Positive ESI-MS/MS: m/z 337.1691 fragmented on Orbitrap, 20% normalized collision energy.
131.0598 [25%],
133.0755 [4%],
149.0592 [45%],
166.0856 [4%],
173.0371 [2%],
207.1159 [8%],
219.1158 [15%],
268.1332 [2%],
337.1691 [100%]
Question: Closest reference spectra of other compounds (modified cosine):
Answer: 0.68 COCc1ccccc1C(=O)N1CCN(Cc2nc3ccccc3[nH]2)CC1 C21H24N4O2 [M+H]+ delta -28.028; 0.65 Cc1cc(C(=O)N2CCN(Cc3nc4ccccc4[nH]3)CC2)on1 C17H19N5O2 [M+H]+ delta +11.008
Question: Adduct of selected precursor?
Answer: [M+H]+
Question: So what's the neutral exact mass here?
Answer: 336.1620
Question: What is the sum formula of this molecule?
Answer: C16H24N4O2S
Question: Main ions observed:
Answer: 219.1158 C9H19N2O2S+, 207.1159 C8H19N2O2S+, 133.0755 C8H9N2+, 131.0598 C8H7N2+
Question: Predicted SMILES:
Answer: CCCCS(=O)(=O)N1CCN(Cc2nc3ccccc3[nH]2)CC1
